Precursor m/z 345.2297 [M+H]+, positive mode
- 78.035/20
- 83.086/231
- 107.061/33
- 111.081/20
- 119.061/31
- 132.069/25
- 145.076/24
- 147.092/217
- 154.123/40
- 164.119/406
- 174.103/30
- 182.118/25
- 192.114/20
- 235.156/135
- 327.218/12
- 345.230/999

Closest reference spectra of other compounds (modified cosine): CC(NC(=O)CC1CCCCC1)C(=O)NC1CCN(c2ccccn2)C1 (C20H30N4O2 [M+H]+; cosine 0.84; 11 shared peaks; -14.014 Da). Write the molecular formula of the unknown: C19H28N4O2. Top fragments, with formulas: 164.119 C9H14N3+, 147.092 C9H11N2+, 83.086 C6H11+. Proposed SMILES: CC(NC(=O)C1CCCCC1)C(=O)NC1CCN(c2ccccn2)C1. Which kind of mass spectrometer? Bruker timsTOF Pro 2. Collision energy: stepped 20/40/60 eV. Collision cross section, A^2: 184.2.
